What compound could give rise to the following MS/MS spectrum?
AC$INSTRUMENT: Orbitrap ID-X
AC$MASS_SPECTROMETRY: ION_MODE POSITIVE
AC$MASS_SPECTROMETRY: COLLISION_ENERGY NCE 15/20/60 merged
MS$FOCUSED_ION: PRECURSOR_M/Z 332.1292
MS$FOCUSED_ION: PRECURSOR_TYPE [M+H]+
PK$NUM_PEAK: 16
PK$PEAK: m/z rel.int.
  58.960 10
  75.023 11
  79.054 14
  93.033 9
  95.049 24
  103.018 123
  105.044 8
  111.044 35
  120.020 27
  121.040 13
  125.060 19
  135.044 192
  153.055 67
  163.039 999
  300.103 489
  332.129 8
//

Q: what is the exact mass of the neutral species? 331.1220
Ion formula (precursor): C18H19FNO4+
Which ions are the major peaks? 300.103 C17H15FNO3+, 163.039 C9H7O3+, 135.044 C8H7O2+, 103.018 C7H3O+
Ion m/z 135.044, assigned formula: C8H7O2+
Which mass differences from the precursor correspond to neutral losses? CH4O (methanol) to 300.103
What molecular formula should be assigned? C18H18FNO4
How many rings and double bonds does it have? 10
Notes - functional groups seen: ester; amide; methoxy; benzene ring; aryl fluoride
Identify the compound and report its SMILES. COC(=O)c1ccc(C(=O)NCC(OC)c2cccc(F)c2)cc1
